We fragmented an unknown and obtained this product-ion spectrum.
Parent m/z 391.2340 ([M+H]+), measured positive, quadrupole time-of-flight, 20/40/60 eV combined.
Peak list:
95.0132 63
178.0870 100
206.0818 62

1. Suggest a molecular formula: C20H30N4O4
2. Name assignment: 2-{4-[1-(furan-2-carbonyl)piperidine-2-carbonyl]piperazin-1-yl}-N-(propan-2-yl)acetamide
3. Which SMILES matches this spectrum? O=C(CN1CCN(C(=O)C2CCCCN2C(=O)c2ccco2)CC1)NC(C)C
